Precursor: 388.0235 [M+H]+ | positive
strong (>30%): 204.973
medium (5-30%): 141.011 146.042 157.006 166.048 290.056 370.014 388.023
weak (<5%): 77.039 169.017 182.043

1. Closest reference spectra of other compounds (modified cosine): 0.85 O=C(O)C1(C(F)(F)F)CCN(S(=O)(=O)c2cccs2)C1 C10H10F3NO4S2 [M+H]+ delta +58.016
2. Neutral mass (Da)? 387.0155
3. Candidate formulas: C13H13ClF3NO5S (+1.9 ppm), C18H10ClNO7 (+4.2 ppm), C14H12ClFN3O5P (-6.4 ppm), C12H11ClN5O6P (+6.9 ppm); 188 CHNOPSFCl formulas within 10 ppm
4. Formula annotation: C13H13ClF3NO5S
5. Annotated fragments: 204.973 C7H6ClO3S+, 166.048 C6H7F3NO+, 146.042 C6H6F2NO+
6. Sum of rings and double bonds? 6
7. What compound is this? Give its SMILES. O=S(=O)(c1ccc(OC)c(Cl)c1)N1CCC(C(=O)O)(C(F)(F)F)C1
8. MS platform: Bruker timsTOF Pro 2
9. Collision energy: 20 eV
10. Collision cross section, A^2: 177.7
